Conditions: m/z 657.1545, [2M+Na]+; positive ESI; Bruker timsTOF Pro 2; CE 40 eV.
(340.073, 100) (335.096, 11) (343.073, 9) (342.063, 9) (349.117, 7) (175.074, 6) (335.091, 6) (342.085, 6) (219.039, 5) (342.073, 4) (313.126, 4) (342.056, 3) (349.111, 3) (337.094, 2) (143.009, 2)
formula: C17H16ClNO3
smiles: O=C(c1ccccc1O)N1CCOC(c2ccccc2Cl)C1
name: 2-[2-(2-chlorophenyl)morpholine-4-carbonyl]phenol
